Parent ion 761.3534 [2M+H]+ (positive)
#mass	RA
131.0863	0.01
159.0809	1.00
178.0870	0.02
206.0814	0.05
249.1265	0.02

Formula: C22H24N2O4
Smiles: c1(CC(=O)NC(C)c2oc3ccccc3c2C)cccc(OCC(=O)NC)c1
Instrument: Bruker timsTOF Pro 2
Collision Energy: 60 eV
Ccs: 257.8
